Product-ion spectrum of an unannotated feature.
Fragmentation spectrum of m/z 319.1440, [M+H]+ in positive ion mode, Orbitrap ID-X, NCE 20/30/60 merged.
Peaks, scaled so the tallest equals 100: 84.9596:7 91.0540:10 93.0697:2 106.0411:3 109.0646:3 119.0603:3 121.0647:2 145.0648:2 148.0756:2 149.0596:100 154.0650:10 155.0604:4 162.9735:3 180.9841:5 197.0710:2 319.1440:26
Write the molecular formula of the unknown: C20H18N2O2. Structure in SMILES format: COc1cc(C)ccc1C(=O)NN=Cc1cccc2ccccc12.
